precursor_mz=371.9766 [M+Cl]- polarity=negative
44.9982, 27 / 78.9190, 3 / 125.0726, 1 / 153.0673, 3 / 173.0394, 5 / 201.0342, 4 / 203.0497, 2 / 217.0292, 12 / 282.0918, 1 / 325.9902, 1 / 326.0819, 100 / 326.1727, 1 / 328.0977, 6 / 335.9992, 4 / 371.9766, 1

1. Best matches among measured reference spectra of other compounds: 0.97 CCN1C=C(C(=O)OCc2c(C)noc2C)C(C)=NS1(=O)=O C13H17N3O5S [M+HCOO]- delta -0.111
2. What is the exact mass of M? 337.0062
3. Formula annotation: C13H12BrN3O3
4. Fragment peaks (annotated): 335.9992 C13H11BrN3O3-, 153.0673 C7H9N2O2-
5. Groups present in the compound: amide; pyridine; furan; aryl bromide
6. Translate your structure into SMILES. c1ccc(C(=O)NCCNC(=O)c2ccc(Br)o2)cn1
7. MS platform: Orbitrap ID-X
8. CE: NCE 20%
